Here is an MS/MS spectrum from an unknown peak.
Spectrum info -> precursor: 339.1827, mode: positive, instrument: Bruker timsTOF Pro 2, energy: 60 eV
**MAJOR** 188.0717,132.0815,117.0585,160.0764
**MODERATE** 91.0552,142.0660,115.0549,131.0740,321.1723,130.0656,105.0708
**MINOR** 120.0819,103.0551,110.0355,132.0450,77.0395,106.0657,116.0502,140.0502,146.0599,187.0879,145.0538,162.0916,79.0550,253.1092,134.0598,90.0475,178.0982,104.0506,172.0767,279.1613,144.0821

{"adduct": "[M+H]+", "neutral_mass": "338.1743", "precursor_ion": "C19H23N4O2+", "fragments": "188.0717 C11H10NO2+; 160.0764 C10H10NO+; 142.0660 C10H8N+; 132.0815 C9H10N+; 131.0740 C9H9N+; 117.0585 C8H7N+; 115.0549 C9H7+; 91.0552 C7H7+", "diagnostic_ions": "91.0552 = benzyl/tropylium", "formula": "C19H22N4O2", "rdbe": "11", "groups": "amide, lactam, benzene ring, pyrazole", "smiles": "CN1C(=O)CCc2cc(C(=O)Nc3cc(C4CCCC4)[nH]n3)ccc21"}
